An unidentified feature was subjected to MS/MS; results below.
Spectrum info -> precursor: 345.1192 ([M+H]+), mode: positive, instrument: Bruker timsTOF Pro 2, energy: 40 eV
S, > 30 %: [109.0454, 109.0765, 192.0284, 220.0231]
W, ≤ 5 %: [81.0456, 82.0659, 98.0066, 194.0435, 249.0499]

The [M+H]+ assignment implies a neutral mass of 345.1192 - 1.0073 = 344.1119 Da.
Of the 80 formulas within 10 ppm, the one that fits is C17H17FN4OS (+3.5 ppm, RDBE 11).
Major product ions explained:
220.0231 C11H7FNOS+, loss of C6H11N3
192.0284 C10H7FNS+, loss of C7H11N3O
109.0765 C6H9N2+, loss of C11H9FN2OS
109.0454 C7H6F+, loss of C10H12N4OS; fluorobenzyl
Structural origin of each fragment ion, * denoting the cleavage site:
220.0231 *C(=O)c1cnc(Cc2ccccc2F)s1
192.0284 *c1cnc(Cc2ccccc2F)s1
109.0765 *CCc1ccnn1C
109.0454 *Cc1ccccc1F
We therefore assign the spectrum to Cn1nccc1CCNC(=O)c1cnc(Cc2ccccc2F)s1, a compound of formula C17H17FN4OS.
